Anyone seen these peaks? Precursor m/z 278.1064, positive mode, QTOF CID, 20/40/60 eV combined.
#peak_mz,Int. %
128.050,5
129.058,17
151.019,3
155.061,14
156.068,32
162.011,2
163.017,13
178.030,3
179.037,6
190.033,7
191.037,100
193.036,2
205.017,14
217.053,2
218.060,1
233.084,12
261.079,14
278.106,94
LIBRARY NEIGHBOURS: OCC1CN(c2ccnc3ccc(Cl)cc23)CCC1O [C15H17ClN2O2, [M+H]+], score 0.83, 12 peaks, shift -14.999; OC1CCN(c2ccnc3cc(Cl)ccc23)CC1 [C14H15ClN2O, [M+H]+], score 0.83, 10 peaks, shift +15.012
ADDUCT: [M+H]+
CANDIDATE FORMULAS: C14H16ClN3O (+3.4 ppm), C8H18ClF2N3O3 (-4.9 ppm), C17H12FN3 (-8.7 ppm); 26 CHNOPSFCl formulas within 10 ppm
FORMULA: C14H16ClN3O
SMILES: CC(C)(CNc1ccnc2cc(Cl)ccc12)C(N)=O
